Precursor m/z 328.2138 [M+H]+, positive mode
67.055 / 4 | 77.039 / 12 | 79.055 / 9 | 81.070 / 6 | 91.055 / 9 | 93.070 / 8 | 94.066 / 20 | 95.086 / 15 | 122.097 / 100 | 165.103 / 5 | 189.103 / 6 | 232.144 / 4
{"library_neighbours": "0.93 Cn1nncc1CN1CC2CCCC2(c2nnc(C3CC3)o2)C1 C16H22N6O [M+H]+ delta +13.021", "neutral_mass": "327.2059", "candidate_formulas": "C18H25N5O (+1.9 ppm), C18H33NS2 (+3.3 ppm), C14H31ClFN3O2 (-7.2 ppm); 17 CHNOPSFCl formulas within 10 ppm", "formula": "C18H25N5O", "smiles": "Cn1nccc1CCN1CC2CCCC2(c2nnc(C3CC3)o2)C1", "instrument": "Bruker timsTOF Pro 2", "collision_energy": "60 eV", "ccs": "179.4"}
